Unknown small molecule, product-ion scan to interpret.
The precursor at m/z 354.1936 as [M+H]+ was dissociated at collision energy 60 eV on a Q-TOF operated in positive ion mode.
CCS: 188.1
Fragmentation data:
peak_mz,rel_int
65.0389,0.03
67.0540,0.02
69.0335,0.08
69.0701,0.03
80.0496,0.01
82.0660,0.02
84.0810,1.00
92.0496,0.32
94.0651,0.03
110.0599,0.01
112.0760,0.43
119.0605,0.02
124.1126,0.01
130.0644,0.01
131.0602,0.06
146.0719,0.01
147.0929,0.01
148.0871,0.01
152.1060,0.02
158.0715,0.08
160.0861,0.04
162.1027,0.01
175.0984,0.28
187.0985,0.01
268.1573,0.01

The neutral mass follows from [M+H]+ as 354.1936 - 1.0073 = 353.1863 Da.
Tolerance 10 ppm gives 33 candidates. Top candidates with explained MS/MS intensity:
C16H24FN5O3 0.0 ppm, 100%
C19H23N5O2 +3.3 ppm, 100%
C14H24ClN9 +5.7 ppm, 100%
C14H21F2N9 -7.0 ppm, 100%
Fragment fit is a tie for C19H23N5O2 and C14H24ClN9. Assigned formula C19H23N5O2 (+3.3 ppm, RDBE 11).
Explained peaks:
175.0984 C9H11N4+, loss of C10H13NO2
160.0861 C9H10N3+, loss of C10H14N2O2
158.0715 C9H8N3+, loss of C10H16N2O2
112.0760 C6H10NO+, loss of C13H14N4O
92.0496 C6H6N+, loss of C13H18N4O2
84.0810 C5H10N+, loss of C14H14N4O2; tetrahydropyridinium (piperidine type)
69.0335 C4H5O+, loss of C15H19N5O
65.0389 C5H5+, loss of C14H19N5O2
Cleaved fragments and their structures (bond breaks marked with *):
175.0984 *Nc1cnn(Cc2ccccn2)c1
160.0861 *c1cnn(Cc2ccccn2)c1
158.0715 *c1cnn(Cc2ccccn2)c1
92.0496 *Cc1ccccn1
Taken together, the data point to 1-cyclopropanecarbonyl-N-{1-[(pyridin-2-yl)methyl]-1H-pyrazol-4-yl}piperidine-3-carboxamide (C19H23N5O2; n1(Cc2ccccn2)cc(NC(=O)C2CCCN(C(=O)C3CC3)C2)cn1).
Stereochemistry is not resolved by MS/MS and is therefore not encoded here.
